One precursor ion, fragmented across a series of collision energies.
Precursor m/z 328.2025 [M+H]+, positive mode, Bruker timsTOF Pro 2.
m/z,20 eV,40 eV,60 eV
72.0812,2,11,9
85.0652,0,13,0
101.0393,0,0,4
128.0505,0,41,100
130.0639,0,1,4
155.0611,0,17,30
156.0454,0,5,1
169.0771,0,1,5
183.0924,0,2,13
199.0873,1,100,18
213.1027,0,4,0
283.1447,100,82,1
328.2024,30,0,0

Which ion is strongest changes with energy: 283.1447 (C17H19N2O2+) at the low end, 128.0505 (C9H6N+) at the high end.
FRAGMENTS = 283.1447 C17H19N2O2+, 199.0873 C12H11N2O+, 183.0924 C12H11N2+, 155.0611 C10H7N2+, 128.0505 C9H6N+, 85.0652 C5H9O+, 72.0812 C4H10N+
FORMULA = C19H25N3O2
SMILES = c1cccc2ccnc(C(=O)N(CCN(C)C)CC3CCCO3)c12
